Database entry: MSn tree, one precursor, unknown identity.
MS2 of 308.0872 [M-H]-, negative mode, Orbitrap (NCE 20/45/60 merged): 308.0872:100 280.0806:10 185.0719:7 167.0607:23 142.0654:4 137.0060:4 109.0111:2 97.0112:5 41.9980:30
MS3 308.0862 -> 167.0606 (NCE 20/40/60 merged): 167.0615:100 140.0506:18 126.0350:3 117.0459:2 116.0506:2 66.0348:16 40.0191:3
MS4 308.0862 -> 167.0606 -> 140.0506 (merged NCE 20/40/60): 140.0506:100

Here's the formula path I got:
C17H14N3OS- -(C6H7NOS)-> C11H7N2- -(CHN)-> C10H6N-
formula	C17H15N3OS
smiles	Cc1ccsc1C=NNC(=O)c1ccc(-n2cccc2)cc1
